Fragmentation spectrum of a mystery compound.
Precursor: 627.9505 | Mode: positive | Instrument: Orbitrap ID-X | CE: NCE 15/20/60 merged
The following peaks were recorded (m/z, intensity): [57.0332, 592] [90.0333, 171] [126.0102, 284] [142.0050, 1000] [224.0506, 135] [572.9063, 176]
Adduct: [M+H]+. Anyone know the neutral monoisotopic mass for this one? 626.9433. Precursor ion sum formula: C24H18BrCl2FN3O5S+. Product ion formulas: 224.0506 C14H7FNO+, 126.0102 C6H5ClN+, 90.0333 C6H4N+, 57.0332 C3H5O+. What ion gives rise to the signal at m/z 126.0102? C6H5ClN+. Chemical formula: C24H17BrCl2FN3O5S. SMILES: CCC(=O)NS(=O)(=O)c1ccc(NC(=O)Cc2ccc(Br)c(Oc3cc(Cl)cc(C#N)c3)c2F)c(Cl)c1. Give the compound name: Elsulfavirine.
